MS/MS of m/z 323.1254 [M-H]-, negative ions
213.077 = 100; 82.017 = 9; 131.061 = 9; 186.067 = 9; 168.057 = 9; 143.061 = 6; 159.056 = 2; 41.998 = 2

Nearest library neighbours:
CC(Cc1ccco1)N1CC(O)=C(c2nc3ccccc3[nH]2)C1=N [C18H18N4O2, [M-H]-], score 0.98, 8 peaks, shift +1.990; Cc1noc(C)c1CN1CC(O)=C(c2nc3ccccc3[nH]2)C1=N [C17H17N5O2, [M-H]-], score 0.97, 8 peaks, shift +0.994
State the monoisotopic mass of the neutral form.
324.1335
Candidate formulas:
C21H18F2O (+0.3 ppm), C16H24N2OS2 (-1.0 ppm), C11H16F4N6O (+1.6 ppm), C16H16N6O2 (-2.5 ppm), C17H25O2PS (+4.3 ppm); 26 CHNOPSFCl formulas within 5 ppm
Predicted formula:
C16H16N6O2
Which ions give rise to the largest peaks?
213.077 C11H9N4O-, 186.067 C10H8N3O-, 131.061 C8H7N2-
Molecular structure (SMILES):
Cc1noc(CCN2CC(O)=C(c3nc4ccccc4[nH]3)C2=N)n1
Instrument:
Orbitrap ID-X
Which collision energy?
merged NCE 20/30/60
